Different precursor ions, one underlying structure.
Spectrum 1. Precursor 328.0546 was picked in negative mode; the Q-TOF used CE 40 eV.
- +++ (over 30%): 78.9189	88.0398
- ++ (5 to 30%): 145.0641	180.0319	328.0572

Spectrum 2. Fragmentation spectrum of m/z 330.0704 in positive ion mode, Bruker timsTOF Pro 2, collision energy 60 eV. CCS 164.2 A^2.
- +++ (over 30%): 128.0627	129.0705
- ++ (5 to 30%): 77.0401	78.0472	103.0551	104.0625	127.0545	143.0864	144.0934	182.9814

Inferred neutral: 329.0619 from 328.0546 as [M-H]-; 329.0631 from 330.0704 as [M+H]+
1. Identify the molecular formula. C14H20BrNO3
2. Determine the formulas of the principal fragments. from the [M+H]+ precursor, 182.9814 C8H8Br+; 143.0864 C11H11+; 129.0705 C10H9+; 128.0627 C10H8+; 104.0625 C8H8+
3. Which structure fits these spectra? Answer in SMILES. COCC(=O)NCC(CO)Cc1cccc(Br)c1C
